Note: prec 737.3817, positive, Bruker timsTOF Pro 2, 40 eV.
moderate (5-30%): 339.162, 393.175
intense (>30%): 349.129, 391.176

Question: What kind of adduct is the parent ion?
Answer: [2M+H]+
Question: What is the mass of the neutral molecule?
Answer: 368.1867
Question: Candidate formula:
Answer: C19H29ClN2O3
